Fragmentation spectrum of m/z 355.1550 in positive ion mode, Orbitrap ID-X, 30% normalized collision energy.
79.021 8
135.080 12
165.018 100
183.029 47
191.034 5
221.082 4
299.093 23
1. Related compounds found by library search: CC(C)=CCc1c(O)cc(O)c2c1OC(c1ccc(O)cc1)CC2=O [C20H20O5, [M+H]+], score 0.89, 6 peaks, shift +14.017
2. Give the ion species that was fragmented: [M+H]+
3. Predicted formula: C21H22O5
4. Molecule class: Flavans
5. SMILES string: COc1ccc(C2CC(=O)c3c(cc(O)c(CC=C(C)C)c3O)O2)cc1
